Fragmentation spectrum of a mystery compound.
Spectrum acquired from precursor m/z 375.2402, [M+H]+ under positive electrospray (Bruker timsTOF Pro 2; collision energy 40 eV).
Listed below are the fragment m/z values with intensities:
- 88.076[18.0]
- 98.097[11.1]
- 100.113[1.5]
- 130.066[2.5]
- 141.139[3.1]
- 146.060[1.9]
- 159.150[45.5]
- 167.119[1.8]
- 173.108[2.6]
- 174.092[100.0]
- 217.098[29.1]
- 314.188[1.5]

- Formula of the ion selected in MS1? C20H31N4O3+
- m/z 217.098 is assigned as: C12H13N2O2+
- Formula: C20H30N4O3
- Sum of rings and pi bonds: 8
- Substructures: lactam; alcohol; tertiary amine; urea; benzene ring; piperazine
- Propose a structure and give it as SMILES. CC1(C)CN(C(=O)NCCN2CCc3ccccc3C2=O)CCN1CCO
